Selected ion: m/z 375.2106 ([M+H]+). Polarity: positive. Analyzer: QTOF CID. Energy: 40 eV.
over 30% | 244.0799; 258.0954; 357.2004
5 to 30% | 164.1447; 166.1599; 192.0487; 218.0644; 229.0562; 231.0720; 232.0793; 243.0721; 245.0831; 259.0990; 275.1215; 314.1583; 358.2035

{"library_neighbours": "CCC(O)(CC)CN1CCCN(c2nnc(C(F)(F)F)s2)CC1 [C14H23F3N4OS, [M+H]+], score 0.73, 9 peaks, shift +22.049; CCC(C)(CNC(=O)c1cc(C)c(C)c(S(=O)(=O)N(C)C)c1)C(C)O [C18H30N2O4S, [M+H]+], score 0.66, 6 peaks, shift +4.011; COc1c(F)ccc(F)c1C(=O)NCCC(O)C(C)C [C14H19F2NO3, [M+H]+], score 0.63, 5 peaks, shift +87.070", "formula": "C21H30N2O2S", "fragments": "357.2004 C21H29N2OS+; 314.1583 C19H24NOS+; 258.0954 C15H16NOS+; 244.0799 C14H14NOS+; 166.1599 C11H20N+", "smiles": "CCC(O)(CC)CN1CCC(c2nc(-c3ccccc3OC)cs2)CC1"}
